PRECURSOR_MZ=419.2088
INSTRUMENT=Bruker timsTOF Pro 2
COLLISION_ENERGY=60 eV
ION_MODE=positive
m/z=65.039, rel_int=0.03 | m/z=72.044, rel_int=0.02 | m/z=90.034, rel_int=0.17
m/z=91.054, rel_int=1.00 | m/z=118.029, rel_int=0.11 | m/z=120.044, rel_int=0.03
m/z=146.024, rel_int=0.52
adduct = [M+H]+
candidate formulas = C24H26N4O3 (+2.5 ppm), C17H36Cl2N2O5 (+3.3 ppm), C14H24F2N10O3 (+3.4 ppm), C18H33F3O5S (+3.5 ppm), C13H26N10O6 (-5.2 ppm); 125 CHNOPSFCl formulas within 10 ppm
formula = C24H26N4O3
fragments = 146.024 C8H4NO2+; 120.044 C7H6NO+; 118.029 C7H4NO+; 91.054 C7H7+; 90.034 C6H4N+
rdbe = 14
smiles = N(C(=O)C1CCOC1c1cnn(Cc2ccccc2)c1)c1ccc(C(=O)N(C)C)cc1
